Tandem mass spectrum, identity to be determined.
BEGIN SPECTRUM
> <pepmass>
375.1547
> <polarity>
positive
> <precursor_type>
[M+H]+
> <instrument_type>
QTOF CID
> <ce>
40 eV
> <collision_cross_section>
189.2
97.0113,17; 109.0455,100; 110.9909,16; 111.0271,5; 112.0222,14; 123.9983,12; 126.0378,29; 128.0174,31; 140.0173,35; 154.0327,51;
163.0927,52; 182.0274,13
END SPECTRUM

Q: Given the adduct [M+H]+, what is the neutral mass? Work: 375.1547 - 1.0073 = 374.1474 Da.
Candidates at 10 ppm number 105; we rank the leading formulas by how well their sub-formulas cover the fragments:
C17H24F2N2O3S -0.4 ppm, 100%
C13H23FN8S2 +0.8 ppm, 100%
C20H23FN2O2S +2.7 ppm, 100%
C14H25F3N2O4S -3.4 ppm, 97%
C16H23FN2O7 -4.0 ppm, 97%
Tie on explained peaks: C20H23FN2O2S vs C13H23FN8S2. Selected C20H23FN2O2S at +2.7 ppm, RDBE 10.
Candidate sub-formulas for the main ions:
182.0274 C8H8NO2S+, loss of C12H16FN
163.0927 C11H12F+, loss of C9H12N2O2S
109.0455 C7H6F+, loss of C13H18N2O2S; fluorobenzyl
Each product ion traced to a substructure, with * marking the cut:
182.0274 *C(=O)c1ccc(CNC(C)=O)s1
163.0927 *C1(c2ccc(F)cc2)CCCC1
Structure: C1CCC(CNC(=O)c2ccc(CNC(C)=O)s2)(c2ccc(F)cc2)C1 (C20H23FN2O2S).
